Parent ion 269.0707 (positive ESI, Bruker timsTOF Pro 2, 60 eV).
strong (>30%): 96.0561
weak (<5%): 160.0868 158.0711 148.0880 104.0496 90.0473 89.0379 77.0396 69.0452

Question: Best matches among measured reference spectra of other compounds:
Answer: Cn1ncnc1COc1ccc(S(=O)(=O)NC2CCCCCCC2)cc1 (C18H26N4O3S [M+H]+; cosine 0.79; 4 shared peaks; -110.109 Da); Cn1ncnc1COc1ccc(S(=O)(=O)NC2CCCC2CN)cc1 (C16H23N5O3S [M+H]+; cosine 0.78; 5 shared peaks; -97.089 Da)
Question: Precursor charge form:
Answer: [M+H]+
Question: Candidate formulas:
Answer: C10H12N4O3S (+1.5 ppm), C10H10ClFN6 (-2.0 ppm), C8H17N2O4PS (-4.6 ppm), C10H9FN4O4 (+9.9 ppm); 34 CHNOPSFCl formulas within 10 ppm
Question: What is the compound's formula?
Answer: C10H12N4O3S
Question: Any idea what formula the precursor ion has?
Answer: C10H13N4O3S+
Question: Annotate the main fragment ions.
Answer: 96.0561 C4H6N3+
Question: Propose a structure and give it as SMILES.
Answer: Cn1ncnc1COc1ccc(S(N)(=O)=O)cc1
